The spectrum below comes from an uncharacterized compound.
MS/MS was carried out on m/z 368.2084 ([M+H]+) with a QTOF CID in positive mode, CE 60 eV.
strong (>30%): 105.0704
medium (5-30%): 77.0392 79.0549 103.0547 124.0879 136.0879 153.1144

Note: [M+H]+ assumed; M = 368.2084 - 1.0073 = 367.2011 Da.
Elemental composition C20H25N5O2 (+0.8 ppm, RDBE 11), picked from 34 formulas within 10 ppm.
With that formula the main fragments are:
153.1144 C7H13N4+, loss of C13H13NO2
136.0879 C7H10N3+, loss of C13H16N2O2
124.0879 C6H10N3+, loss of C14H16N2O2
105.0704 C8H9+, loss of C12H17N5O2
103.0547 C8H7+, loss of C12H19N5O2
79.0549 C6H7+, loss of C14H19N5O2
77.0392 C6H5+, loss of C14H21N5O2; phenyl
Bond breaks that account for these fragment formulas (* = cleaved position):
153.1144 *NCc1nnc2n1CCCC2
136.0879 *Cc1nnc2n1CCCC2
124.0879 *c1nnc2n1CCCC2
105.0704 *Cc1ccc(C)cc1
Best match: c1cc(C)ccc1CN1C(=O)CCC1C(=O)NCc1nnc2n1CCCC2 [C20H25N5O2]
